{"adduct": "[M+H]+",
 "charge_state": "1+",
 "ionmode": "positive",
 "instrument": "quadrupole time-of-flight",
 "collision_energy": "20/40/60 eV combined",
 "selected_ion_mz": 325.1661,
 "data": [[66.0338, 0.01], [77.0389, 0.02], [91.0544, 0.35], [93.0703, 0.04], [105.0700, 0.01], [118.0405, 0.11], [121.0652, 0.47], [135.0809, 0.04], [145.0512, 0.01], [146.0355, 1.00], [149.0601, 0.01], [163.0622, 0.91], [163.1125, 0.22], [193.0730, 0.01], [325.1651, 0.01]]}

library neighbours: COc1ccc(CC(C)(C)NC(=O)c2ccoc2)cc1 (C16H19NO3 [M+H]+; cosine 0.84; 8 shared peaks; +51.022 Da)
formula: C18H20N4O2
diagnostic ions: 91.0544 = benzyl/tropylium
groups: amide, methoxy, benzene ring, imidazole, pyrimidine
smiles: COc1ccccc1CC(C)(C)NC(=O)c1cn2cccnc2n1
